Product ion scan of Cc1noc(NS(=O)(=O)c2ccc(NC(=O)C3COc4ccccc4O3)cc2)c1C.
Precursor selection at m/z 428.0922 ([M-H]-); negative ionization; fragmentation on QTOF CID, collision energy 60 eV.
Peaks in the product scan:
77.966 8 | 79.958 3 | 92.051 3 | 93.035 98 | 107.038 5 | 108.022 77 | 109.030 83 | 119.062 3 | 121.030 100 | 134.025 6 | 135.045 4 | 145.054 8 | 146.062 27 | 149.024 16 | 157.076 3 | 162.056 8 | 171.024 3 | 171.057 4 | 183.023 18 | 225.033 21
